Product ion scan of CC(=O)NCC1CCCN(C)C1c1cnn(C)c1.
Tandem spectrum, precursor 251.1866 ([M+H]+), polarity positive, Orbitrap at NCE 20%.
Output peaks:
95.0605:2[C5H7N2+] 110.0965:18[C7H12N+] 135.0918:16[C8H11N2+] 149.1075:10[C9H13N2+] 161.1075:19[C10H13N2+] 169.1339:3[C9H17N2O+] 178.1342:25[C10H16N3+] 180.1498:6[C10H18N3+] 192.1498:26[C11H18N3+] 220.1448:100[C12H18N3O+] 251.1871:44[C13H23N4O+]
